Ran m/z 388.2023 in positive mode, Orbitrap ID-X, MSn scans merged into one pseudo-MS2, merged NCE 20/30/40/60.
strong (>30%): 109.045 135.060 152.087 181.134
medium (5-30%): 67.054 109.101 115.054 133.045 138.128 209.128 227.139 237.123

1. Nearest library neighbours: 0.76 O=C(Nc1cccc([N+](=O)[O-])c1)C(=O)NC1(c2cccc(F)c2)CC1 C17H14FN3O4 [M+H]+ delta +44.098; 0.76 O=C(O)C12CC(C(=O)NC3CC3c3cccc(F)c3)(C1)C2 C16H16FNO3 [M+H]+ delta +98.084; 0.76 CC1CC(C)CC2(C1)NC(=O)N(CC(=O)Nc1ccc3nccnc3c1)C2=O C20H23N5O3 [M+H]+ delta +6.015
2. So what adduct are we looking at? [M+H-H2O]+
3. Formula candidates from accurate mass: C21H28FN3O4 (-2.0 ppm), C19H28ClN7O (+3.0 ppm), C21H34ClF2NS (-3.1 ppm); 41 CHNOPSFCl formulas within 5 ppm
4. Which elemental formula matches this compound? C21H28FN3O4
5. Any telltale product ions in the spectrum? 109.045 = fluorobenzyl
6. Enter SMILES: CC1CC(C)CC2(C1)NC(=O)N(CC(=O)NC(C)C(O)c1ccc(F)cc1)C2=O
